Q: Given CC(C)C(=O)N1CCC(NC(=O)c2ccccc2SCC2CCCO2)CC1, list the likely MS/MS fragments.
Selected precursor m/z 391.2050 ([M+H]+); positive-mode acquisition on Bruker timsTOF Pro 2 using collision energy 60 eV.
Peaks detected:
30-100%:
109.011 / 137.006
5-30%:
84.081 / 87.044 / 135.027 / 147.026
0-5%:
152.017
